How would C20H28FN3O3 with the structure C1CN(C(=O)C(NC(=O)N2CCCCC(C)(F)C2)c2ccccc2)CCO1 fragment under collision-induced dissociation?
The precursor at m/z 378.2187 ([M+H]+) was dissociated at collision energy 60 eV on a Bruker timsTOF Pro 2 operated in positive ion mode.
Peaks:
+++ [> 30 %]: 90.035, 95.086 [C7H11+], 116.051 [C5H7FNO+], 158.098 [C8H13FNO+], 176.108
++ [5–30 %]: 67.054 [C5H7+], 81.070 [C6H9+], 91.055 [C7H7+], 96.045 [C5H6NO+], 102.035 [C4H5FNO+], 105.070, 110.097 [C7H12N+], 112.113 [C7H14N+], 132.045 [C8H6NO+], 138.092 [C8H12NO+]
+ [≤ 5 %]: 73.045 [C4H6F+], 79.055 [C6H7+], 93.070 [C7H9+], 110.060 [C6H8NO+], 132.081 [C9H10N+]
